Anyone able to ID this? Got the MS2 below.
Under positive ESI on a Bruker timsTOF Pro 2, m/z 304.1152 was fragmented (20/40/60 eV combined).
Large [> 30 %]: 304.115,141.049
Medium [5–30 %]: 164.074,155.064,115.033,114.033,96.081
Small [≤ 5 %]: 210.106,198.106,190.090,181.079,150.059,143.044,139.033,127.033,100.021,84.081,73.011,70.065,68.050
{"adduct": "[M+H]+", "formula": "C12H21N3O2S2", "smiles": "Cc1csc(N2CCN(CCS(C)(=O)=O)CC2C)n1"}
